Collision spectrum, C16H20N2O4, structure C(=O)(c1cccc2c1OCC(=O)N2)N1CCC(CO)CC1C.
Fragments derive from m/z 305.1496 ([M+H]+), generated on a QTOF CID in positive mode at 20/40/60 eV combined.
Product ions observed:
s, over 30%: 176.0353	305.1504 | m, 5 to 30%: 106.0297	148.0401 | w, up to 5%: 92.0502	105.0341	120.0450	146.0242
CCS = 170.4
